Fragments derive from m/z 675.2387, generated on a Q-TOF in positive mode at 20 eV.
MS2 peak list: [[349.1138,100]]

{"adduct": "[2M+Na]+", "neutral_mass": "326.1242", "formula": "C16H17F3N2O2"}
